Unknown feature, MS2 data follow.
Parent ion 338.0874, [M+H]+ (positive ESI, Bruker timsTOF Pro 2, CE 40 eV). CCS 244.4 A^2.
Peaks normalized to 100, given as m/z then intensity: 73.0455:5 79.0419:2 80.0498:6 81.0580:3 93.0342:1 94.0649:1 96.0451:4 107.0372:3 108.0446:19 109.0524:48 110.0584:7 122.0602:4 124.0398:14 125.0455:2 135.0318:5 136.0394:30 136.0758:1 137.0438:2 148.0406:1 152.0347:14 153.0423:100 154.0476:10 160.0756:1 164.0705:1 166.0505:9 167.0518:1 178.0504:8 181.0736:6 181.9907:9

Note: [M+H]+ assumed; M = 338.0874 - 1.0073 = 337.0801 Da.
formula_candidates=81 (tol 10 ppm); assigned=C13H17F2NO5S; error=+1.7 ppm; rdbe=5
Subformula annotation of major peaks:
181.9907 C7H4NO3S+, loss of C6H14F2O2
181.0736 C9H11NO3+, loss of C4H7F2O2S
178.0504 C9H8NO3+, loss of C4H10F2O2S
153.0423 C7H7NO3+, loss of C6H11F2O2S
152.0347 C7H6NO3+, loss of C6H12F2O2S
136.0394 C7H6NO2+, loss of C6H12F2O3S
124.0398 C6H6NO2+, loss of C7H12F2O3S
109.0524 C6H7NO+, loss of C7H11F2O4S
108.0446 C6H6NO+, loss of C7H12F2O4S
Result: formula C13H17F2NO5S, SMILES CCOC(=O)c1ccc(NS(=O)(=O)CCC(C)(F)F)c(O)c1
